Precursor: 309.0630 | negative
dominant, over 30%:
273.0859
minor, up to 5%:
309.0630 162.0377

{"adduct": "[M+Cl]-", "candidate_formulas": "C7H19FN4O2S2 (+0.9 ppm), C15H15FN2S (-1.5 ppm), C10H10N8O2 (+3.4 ppm), C10H18F3O3P (-3.5 ppm); 14 CHNOPSFCl formulas within 5 ppm", "formula": "C15H15FN2S", "fragments": "273.0859 C15H14FN2S-", "smiles": "CC(NC(=S)Nc1ccc(F)cc1)c1ccccc1", "instrument": "Orbitrap ID-X", "collision_energy": "NCE 15%"}
